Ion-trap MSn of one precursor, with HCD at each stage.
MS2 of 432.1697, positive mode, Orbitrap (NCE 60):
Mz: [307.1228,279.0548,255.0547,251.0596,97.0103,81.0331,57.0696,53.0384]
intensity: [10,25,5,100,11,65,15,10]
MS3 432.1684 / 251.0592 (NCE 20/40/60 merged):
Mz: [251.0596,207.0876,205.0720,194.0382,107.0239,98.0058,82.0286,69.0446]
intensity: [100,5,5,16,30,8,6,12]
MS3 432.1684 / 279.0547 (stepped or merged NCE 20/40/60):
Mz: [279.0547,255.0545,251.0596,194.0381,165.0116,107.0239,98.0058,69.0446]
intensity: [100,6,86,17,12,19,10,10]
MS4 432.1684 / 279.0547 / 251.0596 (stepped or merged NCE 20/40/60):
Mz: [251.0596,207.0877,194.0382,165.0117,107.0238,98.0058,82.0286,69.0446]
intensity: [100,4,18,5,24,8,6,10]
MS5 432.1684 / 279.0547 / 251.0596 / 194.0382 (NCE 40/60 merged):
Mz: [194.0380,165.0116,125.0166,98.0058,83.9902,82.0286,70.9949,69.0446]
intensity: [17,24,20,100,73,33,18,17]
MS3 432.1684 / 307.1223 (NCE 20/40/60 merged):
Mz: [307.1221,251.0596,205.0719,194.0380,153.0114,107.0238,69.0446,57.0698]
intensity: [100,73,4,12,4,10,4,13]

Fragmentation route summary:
C20H26N5O4S+, minus C10H15NO2 gives C10H11N4O2S+
C20H26N5O4S+, minus C9H15NO gives C11H11N4O3S+, minus CO gives C10H11N4O2S+
C20H26N5O4S+, minus C6H7NO2 gives C14H19N4O2S+
ADDUCT	[M+H]+
FORMULA	C20H25N5O4S
SMILES	c1(CC(C)(C)C)nc(SCC(=O)NCc2ccco2)c2c(=O)n(C)c(=O)n(C)c2n1
